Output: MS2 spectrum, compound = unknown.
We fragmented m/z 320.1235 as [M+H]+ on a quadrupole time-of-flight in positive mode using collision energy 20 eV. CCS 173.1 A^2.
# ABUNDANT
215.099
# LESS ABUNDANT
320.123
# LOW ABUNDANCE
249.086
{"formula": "C16H18FN3OS", "smiles": "NC(=O)CCSCc1nn(-c2ccc(F)cc2)c2c1CCC2"}
